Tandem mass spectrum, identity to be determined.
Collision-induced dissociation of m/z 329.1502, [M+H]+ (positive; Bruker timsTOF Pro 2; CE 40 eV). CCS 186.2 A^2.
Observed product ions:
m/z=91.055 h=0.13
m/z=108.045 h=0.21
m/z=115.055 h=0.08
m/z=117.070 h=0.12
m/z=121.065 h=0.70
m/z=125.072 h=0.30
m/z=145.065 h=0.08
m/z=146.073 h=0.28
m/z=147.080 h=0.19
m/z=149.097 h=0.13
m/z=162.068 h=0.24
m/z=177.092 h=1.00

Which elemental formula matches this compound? C18H20N2O4
Tentative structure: COc1ccc(OC)c(C2CC2C(=O)NCc2cc(=O)cc[nH]2)c1
